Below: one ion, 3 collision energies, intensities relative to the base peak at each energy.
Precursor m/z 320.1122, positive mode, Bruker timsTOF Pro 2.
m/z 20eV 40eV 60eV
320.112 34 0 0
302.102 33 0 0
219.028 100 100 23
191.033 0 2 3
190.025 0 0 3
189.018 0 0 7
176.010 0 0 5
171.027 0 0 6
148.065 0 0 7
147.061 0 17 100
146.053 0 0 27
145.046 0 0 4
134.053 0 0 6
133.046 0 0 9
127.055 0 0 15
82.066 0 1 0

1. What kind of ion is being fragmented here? [M+H]+
2. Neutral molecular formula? C17H18FNO2S
3. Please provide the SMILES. Cc1sc(C(=O)N2CCC(C)(O)C2)cc1-c1ccc(F)cc1
